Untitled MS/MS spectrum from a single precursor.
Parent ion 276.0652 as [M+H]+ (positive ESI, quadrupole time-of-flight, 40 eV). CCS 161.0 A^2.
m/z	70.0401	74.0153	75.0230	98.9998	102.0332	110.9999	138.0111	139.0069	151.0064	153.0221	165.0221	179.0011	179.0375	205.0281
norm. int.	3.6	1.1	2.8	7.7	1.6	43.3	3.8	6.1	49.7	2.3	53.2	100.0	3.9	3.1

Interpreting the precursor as [M+H]+ gives M = 276.0652 - 1.0073, i.e. 275.0579 Da.
Mass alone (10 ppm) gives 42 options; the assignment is C12H10ClN5O, error +1.9 ppm, RDBE 10.
Assigned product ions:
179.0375 C9H8ClN2+, loss of C3H3N3O
179.0011 C8H4ClN2O+, loss of C4H7N3
165.0221 C8H6ClN2+, loss of C4H5N3O
151.0064 C7H4ClN2+, loss of C5H7N3O
110.9999 C6H4Cl+, loss of C6H7N5O
Annotated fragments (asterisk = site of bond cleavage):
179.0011 *c1nc(-c2ccccc2Cl)no1
110.9999 *c1ccccc1Cl
Structure: Clc1ccccc1-c1noc(CCn2cncn2)n1 (C12H10ClN5O).
